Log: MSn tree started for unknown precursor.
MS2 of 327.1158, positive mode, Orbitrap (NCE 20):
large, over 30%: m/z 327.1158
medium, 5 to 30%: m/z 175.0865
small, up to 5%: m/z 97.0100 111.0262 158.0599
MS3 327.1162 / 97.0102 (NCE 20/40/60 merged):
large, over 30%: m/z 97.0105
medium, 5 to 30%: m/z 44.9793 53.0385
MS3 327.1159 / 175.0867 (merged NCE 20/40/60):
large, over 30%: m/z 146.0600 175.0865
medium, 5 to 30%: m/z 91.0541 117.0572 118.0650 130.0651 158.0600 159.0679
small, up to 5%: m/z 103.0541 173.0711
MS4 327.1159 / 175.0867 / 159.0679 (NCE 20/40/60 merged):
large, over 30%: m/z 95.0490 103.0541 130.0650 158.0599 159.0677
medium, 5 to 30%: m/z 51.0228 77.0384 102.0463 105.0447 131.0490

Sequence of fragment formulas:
C18H19N2O2S+, minus C13H14N2O2 gives C5H5S+
C18H19N2O2S+, minus C8H8OS gives C10H11N2O+, minus H2N gives C10H9NO+
ADDUCT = [M+H]+
FORMULA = C18H18N2O2S
SMILES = Cc1ccsc1CCC(=O)NCc1cncc(-c2ccoc2)c1
